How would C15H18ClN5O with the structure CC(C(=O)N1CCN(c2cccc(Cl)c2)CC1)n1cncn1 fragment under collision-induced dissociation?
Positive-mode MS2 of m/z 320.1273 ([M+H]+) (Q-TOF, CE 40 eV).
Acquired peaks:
- >30%: 195.068 166.042 197.073 84.081 [C5H10N+] 223.100 194.061
- 5-30%: 167.040 [C8H8ClN2+] 140.026 138.011 [C7H5ClN+] 155.027 154.041
